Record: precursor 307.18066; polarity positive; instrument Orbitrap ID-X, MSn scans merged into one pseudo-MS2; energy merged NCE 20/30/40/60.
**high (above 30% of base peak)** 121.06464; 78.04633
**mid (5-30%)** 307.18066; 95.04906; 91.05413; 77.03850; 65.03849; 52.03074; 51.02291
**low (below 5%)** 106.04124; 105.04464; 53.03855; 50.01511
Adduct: [M]+
Formula: C20H23N2O+
Fragments: 121.06464 C8H9O+; 106.04124 C7H6O+; 95.04906 C6H7O+; 91.05413 C7H7+; 78.04633 C6H6+; 77.03850 C6H5+; 65.03849 C5H5+
Groups: methoxy; benzene ring; imidazole
Name: Lepidiline C
Smiles: c1ccccc1Cn1c[n+](Cc2cccc(OC)c2)c(C)c1C
